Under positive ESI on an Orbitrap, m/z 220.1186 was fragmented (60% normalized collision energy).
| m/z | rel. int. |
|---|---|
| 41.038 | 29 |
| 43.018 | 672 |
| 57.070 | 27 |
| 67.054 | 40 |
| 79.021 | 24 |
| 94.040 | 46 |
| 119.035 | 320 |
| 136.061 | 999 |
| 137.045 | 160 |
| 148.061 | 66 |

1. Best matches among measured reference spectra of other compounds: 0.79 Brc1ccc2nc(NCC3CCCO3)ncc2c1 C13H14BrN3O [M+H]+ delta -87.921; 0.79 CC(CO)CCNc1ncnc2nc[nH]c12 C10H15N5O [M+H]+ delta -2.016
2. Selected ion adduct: [M+H]+
3. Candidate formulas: C10H21NS2 (-1.0 ppm), C5H13F4N5 (+2.8 ppm), C9H17NO5 (+3.0 ppm), C10H13N5O (-3.1 ppm)
4. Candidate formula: C10H13N5O
5. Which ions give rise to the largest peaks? 148.061 C6H6N5+; 136.061 C5H6N5+; 119.035 C5H3N4+; 67.054 C5H7+
6. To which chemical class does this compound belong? Organoheterocyclic compounds / Imidazopyrimidines
7. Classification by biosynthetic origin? Alkaloids; Pseudoalkaloids
8. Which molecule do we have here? trans-Zeatin
9. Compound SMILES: CC(=CCNc1ncnc2nc[nH]c12)CO
10. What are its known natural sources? Zea mays, Solanum lycopersicum and others
